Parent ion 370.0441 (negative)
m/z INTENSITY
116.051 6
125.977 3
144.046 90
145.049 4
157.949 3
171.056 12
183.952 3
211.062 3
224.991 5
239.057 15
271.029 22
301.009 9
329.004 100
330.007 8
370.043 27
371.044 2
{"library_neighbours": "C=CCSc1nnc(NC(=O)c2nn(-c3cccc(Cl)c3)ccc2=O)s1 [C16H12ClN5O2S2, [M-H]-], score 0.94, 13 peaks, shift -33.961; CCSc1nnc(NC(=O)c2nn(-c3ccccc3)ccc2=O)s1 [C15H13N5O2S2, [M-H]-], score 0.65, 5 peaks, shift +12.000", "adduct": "[M-H]-", "formula": "C16H13N5O2S2", "smiles": "C=CCSc1nnc(NC(=O)c2nn(-c3ccccc3)ccc2=O)s1", "instrument": "Bruker timsTOF Pro 2", "collision_energy": "stepped 20/40/60 eV", "ccs": "197.1"}
